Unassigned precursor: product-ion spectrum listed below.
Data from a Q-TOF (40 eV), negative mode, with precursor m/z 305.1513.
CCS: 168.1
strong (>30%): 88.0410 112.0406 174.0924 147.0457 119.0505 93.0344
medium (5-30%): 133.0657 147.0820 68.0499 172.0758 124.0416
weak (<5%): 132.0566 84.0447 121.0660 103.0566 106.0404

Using [M-H]-, the arithmetic 305.1513 + 1.0073 gives 306.1586 Da for M.
24 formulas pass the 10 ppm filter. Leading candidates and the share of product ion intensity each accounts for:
C16H22N2O4 +2.0 ppm, 98%
C10H23N6O3P +5.4 ppm, 84%
C9H19FN8O3 +7.1 ppm, 84%
C11H20F2N6O2 -9.8 ppm, 65%
Top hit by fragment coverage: C16H22N2O4 [+2.0 ppm, RDBE 7]
Product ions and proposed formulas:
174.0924 C11H12NO-, loss of C5H9NO3
172.0758 C11H10NO-, loss of C5H11NO3
147.0457 C9H7O2-, loss of C7H14N2O2
133.0657 C9H9O-, loss of C7H12N2O3
119.0505 C8H7O-, loss of C8H14N2O3
112.0406 C5H6NO2-, loss of C11H15NO2
93.0344 C6H5O-, loss of C10H16N2O3
88.0410 C3H6NO2-, loss of C13H15NO2
68.0499 C4H6N-, loss of C12H15NO4
Output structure CC(NC(=O)CCc1ccccc1O)C(=O)N1CCOCC1, formula C16H22N2O4.
